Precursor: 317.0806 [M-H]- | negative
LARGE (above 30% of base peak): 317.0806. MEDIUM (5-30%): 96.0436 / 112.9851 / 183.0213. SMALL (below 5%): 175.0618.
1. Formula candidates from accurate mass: C15H15ClN4O2 (-1.5 ppm), C18H16F2OS (-3.5 ppm), C12H24ClFO2S2 (-3.6 ppm); 40 CHNOPSFCl formulas within 5 ppm
2. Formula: C15H15ClN4O2
3. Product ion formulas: 175.0618 C8H7N4O-, 96.0436 C3H4N4-
4. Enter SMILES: COc1ccc(-c2ccc(CNc3n[nH]c(C)n3)o2)cc1Cl
5. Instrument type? Orbitrap ID-X
6. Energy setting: 20% (normalized)
